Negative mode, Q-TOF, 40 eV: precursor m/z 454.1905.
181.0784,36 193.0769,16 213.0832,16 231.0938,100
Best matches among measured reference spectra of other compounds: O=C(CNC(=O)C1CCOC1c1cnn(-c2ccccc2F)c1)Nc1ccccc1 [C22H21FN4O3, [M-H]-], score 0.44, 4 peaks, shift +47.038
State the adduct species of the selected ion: [M+HCOO]-
Formulas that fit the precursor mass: C19H33F2NO2S2 (+0.5 ppm), C22H24FN5O2 (+2.2 ppm), C12H30F3N7OS2 (+4.3 ppm); 89 CHNOPSFCl formulas within 10 ppm
Assigned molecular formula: C22H24FN5O2
Which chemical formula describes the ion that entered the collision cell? C23H25FN5O4-
Propose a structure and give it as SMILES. CN(C)c1ccc(CNC(=O)C2CCOC2c2cnn(-c3ccccc3F)c2)cn1
Name: (2S,3S)-N-{[6-(dimethylamino)pyridin-3-yl]methyl}-2-[1-(2-fluorophenyl)-1H-pyrazol-4-yl]oxolane-3-carboxamide
